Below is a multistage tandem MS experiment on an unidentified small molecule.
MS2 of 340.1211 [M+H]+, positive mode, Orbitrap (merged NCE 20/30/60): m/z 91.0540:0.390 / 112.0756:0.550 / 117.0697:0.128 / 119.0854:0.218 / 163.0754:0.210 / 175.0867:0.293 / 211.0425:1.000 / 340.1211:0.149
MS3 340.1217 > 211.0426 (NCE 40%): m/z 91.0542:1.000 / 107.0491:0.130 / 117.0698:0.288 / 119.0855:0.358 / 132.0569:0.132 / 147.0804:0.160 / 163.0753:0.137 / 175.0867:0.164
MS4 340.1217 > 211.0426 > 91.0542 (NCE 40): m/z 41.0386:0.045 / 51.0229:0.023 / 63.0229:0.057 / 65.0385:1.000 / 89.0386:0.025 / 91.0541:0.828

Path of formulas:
C16H22NO5S+ -(C6H11NO2)-> C10H11O3S+ -(C3H4O3S)-> C7H7+
formula	C16H21NO5S
smiles	CC1C(C(=O)O)CCN1S(=O)(=O)c1ccc2c(c1)CC(C)(C)O2
